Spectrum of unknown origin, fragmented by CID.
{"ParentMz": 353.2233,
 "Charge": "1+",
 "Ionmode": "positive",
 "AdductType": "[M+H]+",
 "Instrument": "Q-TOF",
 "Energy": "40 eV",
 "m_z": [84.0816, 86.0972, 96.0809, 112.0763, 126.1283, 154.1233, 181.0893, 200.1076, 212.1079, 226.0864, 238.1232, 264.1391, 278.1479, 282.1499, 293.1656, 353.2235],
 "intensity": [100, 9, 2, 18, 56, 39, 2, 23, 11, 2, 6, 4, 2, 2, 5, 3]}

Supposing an [M+H]+ ion, M works out to 353.2233 - 1.0073 = 352.2160 Da.
Neutral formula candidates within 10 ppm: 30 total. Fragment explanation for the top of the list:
C13H30FN6O2P +2.4 ppm, 51%
C12H29FN8OS -2.5 ppm, 49%
C22H28N2O2 +2.7 ppm, 60%
C12H26F2N8O2 +3.8 ppm, 60%
C15H25FN8O +7.1 ppm, 56%
Candidate C22H28N2O2 preferred (+2.7 ppm, RDBE 10); candidates such as C12H26F2N8O2 achieve the same coverage only with more heteroatom kinds.
Annotated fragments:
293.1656 C19H21N2O+, loss of C3H8O
238.1232 C16H16NO+, loss of C6H13NO
212.1079 C14H14NO+, loss of C8H15NO
200.1076 C13H14NO+, loss of C9H15NO
154.1233 C9H16NO+, loss of C13H13NO
126.1283 C8H16N+, loss of C14H13NO2
112.0763 C6H10NO+, loss of C16H19NO
86.0972 C5H12N+, loss of C17H17NO2
84.0816 C5H10N+, loss of C17H19NO2; tetrahydropyridinium (piperidine type)
The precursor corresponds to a C22H28N2O2 species with structure COc1ccc(-c2ccccc2NC(=O)C2CCCN(C(C)C)C2)cc1.
